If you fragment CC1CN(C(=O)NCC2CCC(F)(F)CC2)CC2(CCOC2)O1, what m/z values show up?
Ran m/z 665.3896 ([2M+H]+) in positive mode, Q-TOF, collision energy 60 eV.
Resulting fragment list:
+++, 30-100% | 83.0488 88.0759 158.1177
++, 5-30% | 184.0972
Ion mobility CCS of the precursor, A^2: 258.2
